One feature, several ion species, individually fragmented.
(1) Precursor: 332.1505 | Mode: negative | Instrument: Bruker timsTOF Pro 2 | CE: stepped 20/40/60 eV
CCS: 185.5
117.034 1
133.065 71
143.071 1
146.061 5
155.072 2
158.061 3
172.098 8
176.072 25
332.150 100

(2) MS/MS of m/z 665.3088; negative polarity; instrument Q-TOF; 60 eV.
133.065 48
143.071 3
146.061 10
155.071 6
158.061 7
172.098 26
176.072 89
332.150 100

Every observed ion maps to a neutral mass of 333.1578 from 332.1505 as [M-H]-, 333.1580 from 665.3088 as [2M-H]-.
{"formula": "C18H23NO5", "fragments": "from the [M-H]- precursor, 176.072 C10H10NO2-; 172.098 C8H14NO3-; 158.061 C10H8NO-; 146.061 C9H8NO-; 133.065 C9H9O-", "smiles": "O=C(NCC(C(=O)O)C1CCOCC1)C1COc2ccccc2C1", "name": "3-[(3,4-dihydro-2H-1-benzopyran-3-yl)formamido]-2-(oxan-4-yl)propanoic acid"}
